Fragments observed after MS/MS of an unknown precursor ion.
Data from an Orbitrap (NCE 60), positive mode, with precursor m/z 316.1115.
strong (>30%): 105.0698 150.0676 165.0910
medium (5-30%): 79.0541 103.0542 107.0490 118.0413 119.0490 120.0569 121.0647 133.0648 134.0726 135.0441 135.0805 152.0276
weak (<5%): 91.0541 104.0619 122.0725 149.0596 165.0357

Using [M+H]+, the arithmetic 316.1115 - 1.0073 gives 315.1042 Da for M.
We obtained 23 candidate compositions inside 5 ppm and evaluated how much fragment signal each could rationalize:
C16H17N3O2S +0.2 ppm, 100%
C13H18FN3O3S -3.4 ppm, 100%
C13H15F2N3O4 +3.7 ppm, 100%
Fragment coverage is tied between C16H17N3O2S and C13H15F2N3O4; the assignment is C16H17N3O2S (+0.2 ppm, RDBE 10).
Interpreting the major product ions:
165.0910 C10H13O2+, loss of C6H5N3S
150.0676 C9H10O2+, loss of C7H8N3S
135.0441 C8H7O2+, loss of C8H11N3S
134.0726 C9H10O+, loss of C7H8N3OS
133.0648 C9H9O+, loss of C7H9N3OS
105.0698 C8H9+, loss of C8H9N3O2S
79.0541 C6H7+, loss of C10H11N3O2S
So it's COc1ccc(CCNc2ncnc3sccc23)cc1OC, which fits C16H17N3O2S.
